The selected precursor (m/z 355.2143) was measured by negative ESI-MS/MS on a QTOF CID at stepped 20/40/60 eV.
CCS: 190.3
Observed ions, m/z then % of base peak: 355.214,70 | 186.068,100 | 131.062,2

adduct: [M-H]-
candidate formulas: C20H28N4O2 (+1.0 ppm), C17H34F2O3S (+5.3 ppm), C18H27F3N4 (+7.8 ppm); 34 CHNOPSFCl formulas within 10 ppm
formula: C20H28N4O2
smiles: Cc1cccc2[nH]c(CNC(=O)N3CCCC(C4CCCCO4)C3)nc12
